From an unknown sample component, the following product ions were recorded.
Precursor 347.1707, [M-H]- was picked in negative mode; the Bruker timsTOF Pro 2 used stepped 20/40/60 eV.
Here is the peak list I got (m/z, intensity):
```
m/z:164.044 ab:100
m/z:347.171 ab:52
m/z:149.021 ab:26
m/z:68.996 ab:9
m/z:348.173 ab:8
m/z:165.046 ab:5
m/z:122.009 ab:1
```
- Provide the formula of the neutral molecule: C15H23F3N4O2
- Enter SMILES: Cn1cc(NC(=O)NCCC2CCC(C)(C)CO2)c(C(F)(F)F)n1
